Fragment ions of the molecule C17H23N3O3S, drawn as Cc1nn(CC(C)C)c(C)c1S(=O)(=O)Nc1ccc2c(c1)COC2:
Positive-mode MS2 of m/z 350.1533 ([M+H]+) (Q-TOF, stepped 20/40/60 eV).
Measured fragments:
- ABUNDANT [30-100%]: 350.1541 [C17H24N3O3S+]
- LESS ABUNDANT [5-30%]: 96.0686 [C5H8N2+],106.0655 [C7H8N+],109.0765 [C6H9N2+],134.0606 [C8H8NO+],136.0763 [C8H10NO+],152.1316 [C9H16N2+],159.0232,215.0857,294.0914 [C13H16N3O3S+]
- LOW ABUNDANCE [0-5%]: 95.0607 [C5H7N2+],107.0731 [C7H9N+]
